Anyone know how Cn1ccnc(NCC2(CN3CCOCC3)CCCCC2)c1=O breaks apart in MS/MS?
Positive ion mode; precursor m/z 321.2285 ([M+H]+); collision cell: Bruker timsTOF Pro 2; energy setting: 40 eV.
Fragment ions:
strong (>30%): 100.076 [C5H10NO+] 126.067 [C5H8N3O+] 138.067 [C6H8N3O+] 196.170 [C12H22NO+] 234.160 [C13H20N3O+]
medium (5-30%): 109.102 [C8H13+] 111.056 [C5H7N2O+]
weak (<5%): 67.055 [C5H7+] 321.229 [C17H29N4O2+]
CCS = 175.3
